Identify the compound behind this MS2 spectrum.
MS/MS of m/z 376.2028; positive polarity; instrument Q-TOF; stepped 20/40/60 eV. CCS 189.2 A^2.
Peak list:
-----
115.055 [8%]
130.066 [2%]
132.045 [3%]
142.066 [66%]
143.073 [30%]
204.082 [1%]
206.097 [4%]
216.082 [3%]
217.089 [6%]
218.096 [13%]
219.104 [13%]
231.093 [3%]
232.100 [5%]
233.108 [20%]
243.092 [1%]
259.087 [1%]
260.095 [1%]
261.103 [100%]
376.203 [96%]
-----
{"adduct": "[M+H]+", "formula": "C23H25N3O2", "groups": "amide; alcohol; aniline nitrogen; benzene ring; pyridine; piperidine", "smiles": "OCC1CCN(C(=O)c2cccc(NCc3cnc4ccccc4c3)c2)CC1"}
